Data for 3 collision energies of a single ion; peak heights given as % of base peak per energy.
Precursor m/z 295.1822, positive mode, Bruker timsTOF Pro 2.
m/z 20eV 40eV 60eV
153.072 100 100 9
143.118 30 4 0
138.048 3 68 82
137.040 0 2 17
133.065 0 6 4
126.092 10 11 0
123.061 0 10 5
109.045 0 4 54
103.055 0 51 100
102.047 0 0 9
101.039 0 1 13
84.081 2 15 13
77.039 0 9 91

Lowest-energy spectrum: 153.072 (C9H10FO+) on top. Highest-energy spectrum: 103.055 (C8H7+) on top.
{"adduct": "[M+H]+", "fragments": "153.072 C9H10FO+, 143.118 C7H15N2O+, 138.048 C8H7FO+, 137.040 C8H6FO+, 126.092 C7H12NO+, 109.045 C7H6F+, 103.055 C8H7+, 101.039 C8H5+", "formula": "C16H23FN2O2", "smiles": "COc1ccc(F)cc1C(C)NC1CCN(C(C)=O)CC1"}
